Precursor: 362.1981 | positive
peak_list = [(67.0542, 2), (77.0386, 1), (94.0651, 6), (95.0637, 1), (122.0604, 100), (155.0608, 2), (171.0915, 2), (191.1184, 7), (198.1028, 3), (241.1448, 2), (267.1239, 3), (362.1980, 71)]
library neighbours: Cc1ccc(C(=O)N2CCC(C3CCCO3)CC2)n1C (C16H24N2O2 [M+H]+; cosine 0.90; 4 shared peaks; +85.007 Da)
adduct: [M+H]+
formula: C21H23N5O
precursor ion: C21H24N5O+
fragments: 198.1028 C12H12N3+, 191.1184 C11H15N2O+, 122.0604 C7H8NO+, 94.0651 C6H8N+
smiles: Cc1ccc(C(=O)N2CCN(c3ccnc(-c4ccccc4)n3)CC2)n1C
name: 4-[4-(1,5-dimethyl-1H-pyrrole-2-carbonyl)piperazin-1-yl]-2-phenylpyrimidine
instrument: Bruker timsTOF Pro 2
collision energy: 20/40/60 eV combined
ccs: 196.1
